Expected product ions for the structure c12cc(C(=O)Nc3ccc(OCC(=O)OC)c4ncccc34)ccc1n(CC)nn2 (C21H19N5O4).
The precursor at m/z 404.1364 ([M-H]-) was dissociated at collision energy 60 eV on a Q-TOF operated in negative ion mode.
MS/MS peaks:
strong (>30%): 185.0357 129.0461 300.1141 187.0515 157.0408
medium (5-30%): 329.1164 142.0665 328.1080
